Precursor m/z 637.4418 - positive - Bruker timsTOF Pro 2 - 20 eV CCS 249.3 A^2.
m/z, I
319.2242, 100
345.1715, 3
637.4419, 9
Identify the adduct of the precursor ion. [2M+H]+. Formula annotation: C16H26N6O. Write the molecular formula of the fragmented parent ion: C32H53N12O2+.
